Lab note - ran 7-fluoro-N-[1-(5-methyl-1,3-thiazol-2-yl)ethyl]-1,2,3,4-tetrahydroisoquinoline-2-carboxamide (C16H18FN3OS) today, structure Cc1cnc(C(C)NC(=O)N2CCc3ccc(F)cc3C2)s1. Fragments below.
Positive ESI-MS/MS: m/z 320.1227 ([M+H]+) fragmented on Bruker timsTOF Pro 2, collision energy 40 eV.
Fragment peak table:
Abundant, 30-100% | 126.038 [C6H8NS+]
Less abundant, 5-30% | 73.011 152.087 [C9H11FN+] 160.056 [C10H7FN+] 178.067 [C10H9FNO+]
Low abundance, 0-5% | 123.061 [C8H8F+] 135.061 [C9H8F+] 169.043 [C7H9N2OS+]
CCS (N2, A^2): 176.6
